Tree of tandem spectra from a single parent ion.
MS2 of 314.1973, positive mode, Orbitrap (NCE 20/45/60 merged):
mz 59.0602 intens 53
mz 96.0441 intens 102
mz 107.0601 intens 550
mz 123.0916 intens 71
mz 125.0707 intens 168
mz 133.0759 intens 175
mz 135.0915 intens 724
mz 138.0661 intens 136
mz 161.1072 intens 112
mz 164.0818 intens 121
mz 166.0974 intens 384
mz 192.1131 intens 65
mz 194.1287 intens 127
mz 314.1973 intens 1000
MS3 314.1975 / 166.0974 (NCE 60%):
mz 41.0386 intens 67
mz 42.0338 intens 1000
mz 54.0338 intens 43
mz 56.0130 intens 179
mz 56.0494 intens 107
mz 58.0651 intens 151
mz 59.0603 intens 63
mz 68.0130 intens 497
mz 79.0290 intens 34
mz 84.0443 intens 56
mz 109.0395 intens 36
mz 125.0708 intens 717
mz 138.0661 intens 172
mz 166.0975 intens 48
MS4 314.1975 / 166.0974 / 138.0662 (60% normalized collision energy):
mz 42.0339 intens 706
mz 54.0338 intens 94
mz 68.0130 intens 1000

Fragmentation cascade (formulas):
C17H24N5O+, minus C9H12N2 gives C8H12N3O+, minus C2H4 gives C6H8N3O+
{"adduct": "[M+H]+", "formula": "C17H23N5O", "smiles": "CCOc1cc(N2CCCN(c3ccccn3)CC2)nc(C)n1", "name": "1-(6-ethoxy-2-methylpyrimidin-4-yl)-4-(pyridin-2-yl)-1,4-diazepane"}
